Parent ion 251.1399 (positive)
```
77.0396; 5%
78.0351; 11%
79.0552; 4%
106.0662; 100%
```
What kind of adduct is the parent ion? [M+H]+
Which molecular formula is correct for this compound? C13H18N2O3
Calc. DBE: 6
Molecular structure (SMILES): CCc1cccnc1C(=O)NCC1COCCO1
Instrument: Bruker timsTOF Pro 2
Energy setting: 40 eV
CCS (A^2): 156.6
